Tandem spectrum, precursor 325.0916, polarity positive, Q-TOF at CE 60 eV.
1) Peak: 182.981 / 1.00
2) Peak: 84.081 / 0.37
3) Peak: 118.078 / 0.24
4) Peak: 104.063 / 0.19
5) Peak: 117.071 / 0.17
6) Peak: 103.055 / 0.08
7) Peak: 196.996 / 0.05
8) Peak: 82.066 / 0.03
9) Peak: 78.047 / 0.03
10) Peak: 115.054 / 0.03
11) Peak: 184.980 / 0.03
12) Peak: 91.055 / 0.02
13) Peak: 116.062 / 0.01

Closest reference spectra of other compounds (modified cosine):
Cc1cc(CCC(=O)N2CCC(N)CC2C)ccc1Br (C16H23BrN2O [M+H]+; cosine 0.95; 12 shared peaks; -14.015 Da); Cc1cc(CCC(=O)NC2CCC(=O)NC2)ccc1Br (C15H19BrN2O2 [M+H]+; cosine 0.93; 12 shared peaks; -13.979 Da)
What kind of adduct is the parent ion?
[M+H]+
Proposed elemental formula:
C15H21BrN2O
Fragment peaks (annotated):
196.996 C9H10Br+; 182.981 C8H8Br+; 118.078 C9H10+; 117.071 C9H9+; 104.063 C8H8+; 103.055 C8H7+; 84.081 C5H10N+; 82.066 C5H8N+
The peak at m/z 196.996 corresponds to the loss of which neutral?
C6H12N2O
Which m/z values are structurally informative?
91.055 = benzyl/tropylium
Proposed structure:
Cc1cc(CCC(=O)NCC2CCCN2)ccc1Br
